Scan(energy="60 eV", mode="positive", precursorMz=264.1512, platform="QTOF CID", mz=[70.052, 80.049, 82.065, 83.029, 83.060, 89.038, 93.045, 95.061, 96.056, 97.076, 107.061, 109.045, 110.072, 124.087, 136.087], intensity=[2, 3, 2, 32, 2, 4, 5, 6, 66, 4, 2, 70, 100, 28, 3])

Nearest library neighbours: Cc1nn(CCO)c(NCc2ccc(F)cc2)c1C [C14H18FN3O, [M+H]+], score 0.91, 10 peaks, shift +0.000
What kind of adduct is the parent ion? [M+H]+
Formula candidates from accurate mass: C14H18FN3O (+2.0 ppm), C17H17N3 (+6.4 ppm), C9H18F5N3 (+7.0 ppm), C7H15F2N9 (+7.9 ppm); 10 CHNOPSFCl formulas within 10 ppm
Formula: C14H18FN3O
MS2 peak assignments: 124.087 C6H10N3+; 110.072 C5H8N3+; 109.045 C7H6F+; 97.076 C5H9N2+; 95.061 C5H7N2+; 93.045 C5H5N2+; 89.038 C7H5+; 80.049 C5H6N+
2D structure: c1(F)cccc(CNc2c(C)c(C)nn2CCO)c1
